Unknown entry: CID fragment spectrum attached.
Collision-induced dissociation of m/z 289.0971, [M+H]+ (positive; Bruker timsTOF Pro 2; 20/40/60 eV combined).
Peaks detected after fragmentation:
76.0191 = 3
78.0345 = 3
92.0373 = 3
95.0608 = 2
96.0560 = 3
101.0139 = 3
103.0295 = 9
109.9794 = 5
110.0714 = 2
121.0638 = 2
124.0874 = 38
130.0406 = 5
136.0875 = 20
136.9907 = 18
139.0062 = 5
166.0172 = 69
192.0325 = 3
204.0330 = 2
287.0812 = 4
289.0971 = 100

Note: [M+H]+ assumed; M = 289.0971 - 1.0073 = 288.0898 Da.
Tolerance 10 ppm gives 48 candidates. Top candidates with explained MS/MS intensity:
C9H14FN6O2P -0.6 ppm, 96%
C10H16N4O4S +2.1 ppm, 92%
C13H13ClN6 +2.8 ppm, 99%
Fragment-based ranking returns C13H13ClN6; error = +2.8 ppm, RDBE = 10.
The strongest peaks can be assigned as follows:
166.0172 C7H5ClN3+, loss of C6H9N3
136.9907 C6H2ClN2+, loss of C7H12N4
136.0875 C7H10N3+, loss of C6H4ClN3
124.0874 C6H10N3+, loss of C7H4ClN3
103.0295 C6H3N2+, loss of C7H11ClN4
Result: 5-chloro-6-[3-(5-methyl-1H-1,2,4-triazol-3-yl)pyrrolidin-1-yl]pyridine-3-carbonitrile | C13H13ClN6 | Cc1nc(C2CCN(c3ncc(C#N)cc3Cl)C2)n[nH]1
